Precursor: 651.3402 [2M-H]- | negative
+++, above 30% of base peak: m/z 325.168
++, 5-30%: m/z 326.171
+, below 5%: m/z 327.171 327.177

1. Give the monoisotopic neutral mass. 326.1743
2. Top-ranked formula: C18H22N4O2
3. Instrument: Bruker timsTOF Pro 2
4. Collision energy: 40 eV
5. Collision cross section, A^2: 247.4
